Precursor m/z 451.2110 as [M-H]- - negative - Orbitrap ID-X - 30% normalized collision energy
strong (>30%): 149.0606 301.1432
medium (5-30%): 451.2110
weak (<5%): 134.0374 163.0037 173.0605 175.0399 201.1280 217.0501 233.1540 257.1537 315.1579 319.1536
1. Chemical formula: C27H32O6
2. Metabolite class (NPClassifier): Shikimates and Phenylpropanoids; Flavonoids; Flavanones
3. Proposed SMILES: C=C(C)C(CC=C(C)C)Cc1c(O)cc(OC)c2c1OC(c1ccc(O)cc1OC)CC2=O
4. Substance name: (2S)-2'-methoxykurarinone
